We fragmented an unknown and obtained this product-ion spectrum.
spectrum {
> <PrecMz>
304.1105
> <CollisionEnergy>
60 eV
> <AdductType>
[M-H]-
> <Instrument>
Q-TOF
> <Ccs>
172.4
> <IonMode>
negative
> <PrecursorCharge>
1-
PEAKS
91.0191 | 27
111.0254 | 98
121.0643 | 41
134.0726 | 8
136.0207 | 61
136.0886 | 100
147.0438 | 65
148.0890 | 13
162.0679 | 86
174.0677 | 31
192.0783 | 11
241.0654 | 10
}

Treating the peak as [M-H]- leaves a neutral of 304.1105 + 1.0073 = 305.1178 Da.
Elemental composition C15H16FN3O3 (+0.7 ppm, RDBE 9), picked from 41 formulas within 10 ppm.
Breaking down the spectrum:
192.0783 C9H10N3O2-, loss of C6H5FO
174.0677 C9H8N3O-, loss of C6H7FO2
136.0207 C7H3FNO-, loss of C8H12N2O2
134.0726 C7H8N3-, loss of C8H7FO3
111.0254 C6H4FO-, loss of C9H11N3O2
91.0191 C6H3O-, loss of C9H12FN3O2
This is 5-fluoro-2-hydroxy-N-[5-(oxan-4-yl)-1H-pyrazol-3-yl]benzamide (C15H16FN3O3): O=C(Nc1cc(C2CCOCC2)[nH]n1)c1cc(F)ccc1O
